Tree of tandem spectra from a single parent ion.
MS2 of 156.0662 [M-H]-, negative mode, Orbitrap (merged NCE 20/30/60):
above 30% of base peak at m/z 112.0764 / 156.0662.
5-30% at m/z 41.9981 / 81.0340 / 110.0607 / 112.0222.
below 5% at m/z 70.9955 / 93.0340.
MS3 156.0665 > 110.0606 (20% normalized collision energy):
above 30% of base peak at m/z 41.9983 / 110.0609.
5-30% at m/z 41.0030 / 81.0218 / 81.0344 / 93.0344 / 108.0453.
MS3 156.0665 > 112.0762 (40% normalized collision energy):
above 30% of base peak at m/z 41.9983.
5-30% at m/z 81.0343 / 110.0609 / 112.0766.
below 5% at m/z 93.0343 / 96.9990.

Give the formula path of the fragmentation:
C7H10NO3- -(CH2O2)-> C6H8NO-
C7H10NO3- -(CO2)-> C6H10NO-
- Molecular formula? C7H11NO3
- State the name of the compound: 2-(6-oxopiperidin-3-yl)acetic acid
- Identify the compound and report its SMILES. O=C(O)CC1CCC(=O)NC1
